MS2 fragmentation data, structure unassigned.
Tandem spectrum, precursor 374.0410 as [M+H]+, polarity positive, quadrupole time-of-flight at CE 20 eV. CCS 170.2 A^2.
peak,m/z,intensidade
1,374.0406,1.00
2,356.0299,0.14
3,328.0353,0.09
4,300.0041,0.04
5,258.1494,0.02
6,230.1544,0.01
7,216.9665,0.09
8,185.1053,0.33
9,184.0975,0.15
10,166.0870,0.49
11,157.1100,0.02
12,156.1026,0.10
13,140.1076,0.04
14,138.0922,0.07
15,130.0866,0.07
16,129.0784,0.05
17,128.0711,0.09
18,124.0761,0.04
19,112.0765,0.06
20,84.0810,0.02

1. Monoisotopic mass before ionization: 373.0325
2. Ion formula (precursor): C15H18BrFNO4+
3. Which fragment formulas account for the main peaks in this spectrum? 356.0299 C15H16BrFNO3+; 185.1053 C9H15NO3+; 156.1026 C8H14NO2+
4. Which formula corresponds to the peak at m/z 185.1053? C9H15NO3+
5. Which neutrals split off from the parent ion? H2O (water) to 356.0299
6. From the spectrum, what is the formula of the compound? C15H17BrFNO4
7. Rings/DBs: 7
8. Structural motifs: carboxylic acid; amide; benzene ring; piperidine; aryl fluoride; aryl bromide
9. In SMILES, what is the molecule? CC(Oc1ccc(F)cc1Br)C(=O)N1CCCC(C(=O)O)C1
